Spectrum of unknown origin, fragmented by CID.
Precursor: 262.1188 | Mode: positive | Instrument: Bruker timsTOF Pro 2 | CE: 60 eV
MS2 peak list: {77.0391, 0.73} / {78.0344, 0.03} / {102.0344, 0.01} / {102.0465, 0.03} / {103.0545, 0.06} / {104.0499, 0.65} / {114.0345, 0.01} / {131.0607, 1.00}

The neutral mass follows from [M+H]+ as 262.1188 - 1.0073 = 261.1115 Da.
Accurate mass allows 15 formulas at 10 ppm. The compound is C13H15N3O3 (+0.7 ppm, 8 rings plus double bonds).
Annotated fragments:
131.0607 C8H7N2+, loss of C5H9NO3
77.0391 C6H5+, loss of C7H11N3O3; phenyl
For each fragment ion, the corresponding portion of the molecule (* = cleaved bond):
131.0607 *Cc1n[nH]c2ccccc12
The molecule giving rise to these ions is O=C(Cc1n[nH]c2ccccc12)NCC1COCO1 (C13H15N3O3).
